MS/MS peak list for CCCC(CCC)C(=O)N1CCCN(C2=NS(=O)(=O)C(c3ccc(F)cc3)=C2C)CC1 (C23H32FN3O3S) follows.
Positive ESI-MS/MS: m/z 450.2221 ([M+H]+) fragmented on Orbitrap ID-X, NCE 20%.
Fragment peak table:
57.0696 = 33 C4H9+; 99.1164 = 12 C7H15+; 127.1114 = 4 C8H15O+; 271.1554 = 4; 324.1175 = 100 C15H19FN3O2S+; 450.2204 = 19 C23H33FN3O3S+
